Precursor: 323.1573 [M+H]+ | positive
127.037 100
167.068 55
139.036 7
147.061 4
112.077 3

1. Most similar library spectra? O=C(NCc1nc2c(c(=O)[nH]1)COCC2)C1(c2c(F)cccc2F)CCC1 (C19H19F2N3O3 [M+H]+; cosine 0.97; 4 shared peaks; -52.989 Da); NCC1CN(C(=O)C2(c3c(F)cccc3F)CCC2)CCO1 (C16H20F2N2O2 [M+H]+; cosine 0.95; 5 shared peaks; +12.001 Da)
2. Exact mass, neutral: 322.1493
3. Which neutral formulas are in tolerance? C10H20F2N8S (+0.2 ppm), C20H22N2S (-1.1 ppm), C17H20F2N2O2 (+2.3 ppm), C7H18F4N8O2 (+3.5 ppm), C11H22F4N2O4 (-4.8 ppm); 37 CHNOPSFCl formulas within 10 ppm
4. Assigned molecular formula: C17H20F2N2O2
5. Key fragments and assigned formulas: 167.068 C10H9F2+; 139.036 C8H5F2+; 127.037 C7H5F2+; 112.077 C6H10NO+
6. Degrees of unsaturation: 8
7. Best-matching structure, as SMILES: CC1CN(C(=O)C2(c3c(F)cccc3F)CCC2)CC1C(N)=O
8. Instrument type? Bruker timsTOF Pro 2
9. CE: 40 eV
10. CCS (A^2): 166.5
